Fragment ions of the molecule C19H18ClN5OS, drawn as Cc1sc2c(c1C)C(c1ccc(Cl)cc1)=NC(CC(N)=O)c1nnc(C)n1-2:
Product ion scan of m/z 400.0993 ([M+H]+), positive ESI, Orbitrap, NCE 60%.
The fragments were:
138.9944(10.9)  150.0371(11.9)  177.0481(14.2)[C9H9N2S+]  181.0433(7.9)  204.0591(17.3)[C10H10N3S+]  218.0747(62.8)[C11H12N3S+]  238.0559(100.0)  246.0696(8.1)[C12H12N3OS+]  258.0011(13.4)  272.0288(10.1)[C15H11ClNS+]  273.0250(45.2)[C14H10ClN2S+]  274.0446(8.5)[C15H13ClNS+]  280.0764(30.0)  289.0564(29.4)[C15H14ClN2S+]  291.0354(19.8)  300.0343(14.7)  314.0513(8.3)[C16H13ClN3S+]  341.0618(58.6)[C17H14ClN4S+]  342.0694(14.6)
